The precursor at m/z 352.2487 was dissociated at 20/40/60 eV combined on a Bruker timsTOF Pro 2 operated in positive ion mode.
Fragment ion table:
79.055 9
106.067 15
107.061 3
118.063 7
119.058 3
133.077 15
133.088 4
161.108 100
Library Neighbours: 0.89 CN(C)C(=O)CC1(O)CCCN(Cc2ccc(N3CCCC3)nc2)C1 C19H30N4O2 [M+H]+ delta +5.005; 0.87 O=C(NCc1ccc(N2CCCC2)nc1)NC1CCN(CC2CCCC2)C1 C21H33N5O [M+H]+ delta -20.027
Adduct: [M+H]+
Neutral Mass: 351.2423
Candidate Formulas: C17H34FNO5 (-1.9 ppm), C21H29N5 (-2.5 ppm), C18H30FN5O (-5.7 ppm); 16 CHNOPSFCl formulas within 10 ppm
Formula: C21H29N5
Fragments: 161.108 C10H13N2+; 133.077 C8H9N2+; 106.067 C7H8N+
Smiles: C(NCC1CCN(C)C1c1cccnc1)c1ccc(N2CCCC2)nc1
